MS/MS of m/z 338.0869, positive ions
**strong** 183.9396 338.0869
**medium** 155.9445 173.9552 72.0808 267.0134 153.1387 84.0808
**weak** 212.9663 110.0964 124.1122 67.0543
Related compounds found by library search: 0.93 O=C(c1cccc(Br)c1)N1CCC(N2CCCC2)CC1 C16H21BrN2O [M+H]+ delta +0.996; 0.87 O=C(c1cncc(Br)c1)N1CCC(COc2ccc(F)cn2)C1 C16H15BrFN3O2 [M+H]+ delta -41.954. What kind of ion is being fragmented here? [M+H]+. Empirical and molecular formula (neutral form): C15H20BrN3O. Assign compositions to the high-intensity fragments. 267.0134 C11H12BrN2O+; 212.9663 C7H6BrN2O+; 183.9396 C6H3BrNO+; 155.9445 C5H3BrN+; 153.1387 C9H17N2+; 84.0808 C5H10N+; 72.0808 C4H10N+. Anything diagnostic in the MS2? 84.0808 = tetrahydropyridinium (piperidine type). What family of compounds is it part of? Pyridines and derivatives / Pyridinecarboxylic acids and derivatives. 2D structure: O=C(c1cncc(Br)c1)N1CCC(N2CCCC2)CC1. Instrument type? Orbitrap ID-X. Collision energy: NCE 15/20/60 merged.
